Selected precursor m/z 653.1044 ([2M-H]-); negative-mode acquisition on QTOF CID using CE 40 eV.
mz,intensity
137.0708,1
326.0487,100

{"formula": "C12H14ClN5O2S", "rdbe": "8", "groups": "sulfonamide; benzene ring; pyrrolidine; aryl chloride", "smiles": "c1cc(C)cc(Cl)c1S(=O)(=O)N1CCC(c2nn[nH]n2)C1"}
